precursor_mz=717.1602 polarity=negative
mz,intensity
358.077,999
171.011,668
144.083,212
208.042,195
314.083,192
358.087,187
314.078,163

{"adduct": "[2M-H]-", "formula": "C18H17NO5S", "groups": "carboxylic acid, methoxy, aniline nitrogen, sulfonamide, benzene ring", "smiles": "COc1cc(S(=O)(=O)N2CC3(CC3)c3ccccc32)ccc1C(=O)O", "instrument": "Bruker timsTOF Pro 2", "collision_energy": "stepped 20/40/60 eV", "ccs": "248.2"}
